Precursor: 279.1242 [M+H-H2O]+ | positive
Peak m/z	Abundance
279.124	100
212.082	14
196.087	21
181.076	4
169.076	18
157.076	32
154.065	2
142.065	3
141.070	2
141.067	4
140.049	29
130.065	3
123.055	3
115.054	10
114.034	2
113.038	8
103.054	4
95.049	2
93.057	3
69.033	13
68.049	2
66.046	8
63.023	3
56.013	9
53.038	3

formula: C16H16N4O2
fragments: 169.076 C11H9N2+, 157.076 C10H9N2+, 142.065 C10H8N+, 140.049 C10H6N+
rdbe: 11
smiles: OC(c1ccccc1)c1cnn(Cc2noc(C3CC3)n2)c1
instrument: Orbitrap ID-X, MSn scans merged into one pseudo-MS2
collision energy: merged NCE 20/40/45/60
